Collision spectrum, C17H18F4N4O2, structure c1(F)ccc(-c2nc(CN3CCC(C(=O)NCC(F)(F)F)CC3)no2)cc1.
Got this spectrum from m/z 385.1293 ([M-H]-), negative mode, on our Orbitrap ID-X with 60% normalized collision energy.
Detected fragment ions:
|| m/e || intensity || Ion ||
|| 41.9982 || 0.10 || CNO- ||
|| 120.0257 || 0.06 ||  ||
|| 163.0315 || 1.00 || C8H4FN2O- ||
